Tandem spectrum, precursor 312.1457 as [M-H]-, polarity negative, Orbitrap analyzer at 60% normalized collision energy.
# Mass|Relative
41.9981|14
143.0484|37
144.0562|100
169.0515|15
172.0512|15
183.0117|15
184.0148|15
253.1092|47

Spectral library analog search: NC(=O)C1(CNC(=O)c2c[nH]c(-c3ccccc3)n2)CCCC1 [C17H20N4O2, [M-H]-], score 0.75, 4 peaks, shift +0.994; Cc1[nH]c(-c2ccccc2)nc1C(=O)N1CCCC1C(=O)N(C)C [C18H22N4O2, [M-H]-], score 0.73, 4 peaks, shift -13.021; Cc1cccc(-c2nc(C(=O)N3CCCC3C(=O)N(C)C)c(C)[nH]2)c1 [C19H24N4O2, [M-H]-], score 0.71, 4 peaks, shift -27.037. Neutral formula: C16H19N5O2. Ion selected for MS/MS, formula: C16H18N5O2-. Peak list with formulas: 253.1092 C14H13N4O-, 172.0512 C9H6N3O-, 169.0515 C9H5N4-, 144.0562 C8H6N3-, 143.0484 C8H5N3-, 41.9981 CNO-. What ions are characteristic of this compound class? 41.9981 = cyanate. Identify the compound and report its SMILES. CNC(=O)C1CCCCN1C(=O)c1cccc(-c2ncn[nH]2)c1.
